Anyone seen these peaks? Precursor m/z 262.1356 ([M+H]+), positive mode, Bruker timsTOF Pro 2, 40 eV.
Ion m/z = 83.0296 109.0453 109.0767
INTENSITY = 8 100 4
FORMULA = C14H16FN3O
FRAGMENTS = 109.0453 C7H6F+
GROUPS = amide, benzene ring, pyrazole, aryl fluoride
SMILES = c1(C)cc(C)nn1CC(=O)NCc1ccc(F)cc1
